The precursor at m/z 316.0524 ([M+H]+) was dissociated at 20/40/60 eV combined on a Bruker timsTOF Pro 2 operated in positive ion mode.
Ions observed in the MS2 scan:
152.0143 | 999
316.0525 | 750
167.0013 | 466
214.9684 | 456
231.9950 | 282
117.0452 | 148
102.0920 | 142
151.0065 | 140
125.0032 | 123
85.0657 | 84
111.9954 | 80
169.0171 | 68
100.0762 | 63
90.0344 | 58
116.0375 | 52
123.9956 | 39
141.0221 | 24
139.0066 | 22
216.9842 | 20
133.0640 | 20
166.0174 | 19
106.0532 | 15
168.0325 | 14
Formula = C12H14ClN3O3S
Smiles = C=CC(COC)NS(=O)(=O)c1c[nH]c2ncc(Cl)cc12
